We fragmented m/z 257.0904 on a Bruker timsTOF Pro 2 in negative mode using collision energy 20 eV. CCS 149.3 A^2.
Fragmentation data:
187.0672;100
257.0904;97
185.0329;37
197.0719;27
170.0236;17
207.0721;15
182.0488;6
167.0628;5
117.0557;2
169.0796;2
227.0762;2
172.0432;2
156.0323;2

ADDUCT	[M-H]-
FORMULA	C12H13F3N2O
SMILES	CCC(CO)Nc1cc(C#N)ccc1C(F)(F)F
NAME	3-{[(2R)-1-hydroxybutan-2-yl]amino}-4-(trifluoromethyl)benzonitrile
